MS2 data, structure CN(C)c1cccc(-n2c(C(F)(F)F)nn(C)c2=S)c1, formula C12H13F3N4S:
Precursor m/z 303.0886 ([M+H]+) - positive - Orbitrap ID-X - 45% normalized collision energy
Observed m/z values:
(42.034 76) [C2H4N+] (79.054 70) [C6H7+] (91.054 39) [C7H7+] (93.069 24) (95.049 20) (105.057 76)
(118.065 32) [C8H8N+] (120.080 526) [C8H10N+] (121.088 999) (137.029 30) (152.052 55) (270.109 32)
(287.057 26) [C11H10F3N4S+] (288.065 75) [C11H11F3N4S+] (303.089 48) [C12H14F3N4S+]
